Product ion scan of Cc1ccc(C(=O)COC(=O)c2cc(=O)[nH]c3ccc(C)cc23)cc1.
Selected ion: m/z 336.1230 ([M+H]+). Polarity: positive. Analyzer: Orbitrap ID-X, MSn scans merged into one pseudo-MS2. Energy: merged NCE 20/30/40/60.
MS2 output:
51.0229 (5), 77.0384 (16), 95.0490 (13), 102.0463 (2), 103.0541 (39), 105.0694 (3), 128.0492 (3), 130.0650 (100), 158.0599 (40), 186.0549 (48), 336.1228 (35)
